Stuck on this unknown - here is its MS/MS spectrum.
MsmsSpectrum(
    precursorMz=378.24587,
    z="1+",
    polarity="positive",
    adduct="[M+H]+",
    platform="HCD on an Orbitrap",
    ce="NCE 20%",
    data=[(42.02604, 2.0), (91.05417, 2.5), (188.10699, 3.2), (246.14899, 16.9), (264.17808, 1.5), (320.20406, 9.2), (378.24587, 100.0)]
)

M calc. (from [M+H]+): 378.24587 - 1.0073 = 377.2386 Da
The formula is C21H35NO3Si (-0.1 ppm, RDBE 6).
MS2 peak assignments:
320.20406 C18H30NO2Si+, loss of C3H6O
246.14899 C15H20NO2+, loss of C6H16OSi
188.10699 C12H14NO+, loss of C9H22O2Si
Structural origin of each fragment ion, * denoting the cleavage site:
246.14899 *CC1C2OC(C)(C)OC2CN1Cc1ccccc1
All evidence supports C21H35NO3Si with the connectivity CC1(C)OC2CN(Cc3ccccc3)C(CO[Si](C)(C)C(C)(C)C)C2O1.
Other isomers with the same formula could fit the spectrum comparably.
